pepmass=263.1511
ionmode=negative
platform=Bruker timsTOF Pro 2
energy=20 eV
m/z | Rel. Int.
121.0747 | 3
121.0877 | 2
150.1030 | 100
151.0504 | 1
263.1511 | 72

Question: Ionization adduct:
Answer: [M-H]-
Question: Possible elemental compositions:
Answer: C13H28OS2 (+0.8 ppm), C13H20N4O2 (-0.9 ppm), C8H21ClN8 (+2.3 ppm), C12H24O6 (+4.1 ppm), C11H25N2O3P (-7.2 ppm); 10 CHNOPSFCl formulas within 10 ppm
Question: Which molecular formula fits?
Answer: C13H20N4O2
Question: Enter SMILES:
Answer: c1[nH]cnc1C1CCN(C(=O)C(C)NC(C)=O)CC1
